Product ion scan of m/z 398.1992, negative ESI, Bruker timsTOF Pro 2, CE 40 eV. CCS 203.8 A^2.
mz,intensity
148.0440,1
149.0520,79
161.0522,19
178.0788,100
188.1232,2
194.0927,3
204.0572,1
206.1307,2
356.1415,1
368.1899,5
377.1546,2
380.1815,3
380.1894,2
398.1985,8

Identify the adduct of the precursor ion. [M-H]-
Composition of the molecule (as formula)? C21H26FN5O2
Structural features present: amide, benzene ring, imidazole, pyrazole, aryl fluoride
Annotated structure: CC(C)n1nccc1C1OCCCC1C(=O)NCCc1nc2cc(F)ccc2[nH]1
Which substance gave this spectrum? (2R,3R)-N-[2-(5-fluoro-1H-1,3-benzodiazol-2-yl)ethyl]-2-[1-(propan-2-yl)-1H-pyrazol-5-yl]oxane-3-carboxamide
